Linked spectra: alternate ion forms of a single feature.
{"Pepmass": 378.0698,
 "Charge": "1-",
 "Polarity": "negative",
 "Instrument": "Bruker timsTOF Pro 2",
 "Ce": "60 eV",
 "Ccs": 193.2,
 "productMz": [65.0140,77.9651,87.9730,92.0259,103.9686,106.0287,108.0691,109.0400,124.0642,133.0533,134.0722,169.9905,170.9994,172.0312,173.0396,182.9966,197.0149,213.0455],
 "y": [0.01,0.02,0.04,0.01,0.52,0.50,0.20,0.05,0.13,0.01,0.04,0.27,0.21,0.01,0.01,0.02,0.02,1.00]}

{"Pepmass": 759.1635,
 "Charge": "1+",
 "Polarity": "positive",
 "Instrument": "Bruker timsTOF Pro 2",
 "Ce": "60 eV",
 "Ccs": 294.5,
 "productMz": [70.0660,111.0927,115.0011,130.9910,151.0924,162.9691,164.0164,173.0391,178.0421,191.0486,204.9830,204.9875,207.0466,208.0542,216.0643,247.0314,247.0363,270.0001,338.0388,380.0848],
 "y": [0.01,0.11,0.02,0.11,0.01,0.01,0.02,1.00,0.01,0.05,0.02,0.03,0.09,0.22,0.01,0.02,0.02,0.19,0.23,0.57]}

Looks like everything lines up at 379.0771 from 378.0698 as [M-H]-, 379.0781 from 759.1635 as [2M+H]+ neutral.
1. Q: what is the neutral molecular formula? C15H17N5O3S2
2. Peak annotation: from the [2M+H]+ precursor, 270.0001 C9H8N3O3S2+; 208.0542 C9H10N3OS+; 130.9910 C3H3N2O2S+; 111.0927 C6H11N2+
3. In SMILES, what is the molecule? COc1cccc(-c2nsc(NS(=O)(=O)c3cn(C(C)C)cn3)n2)c1
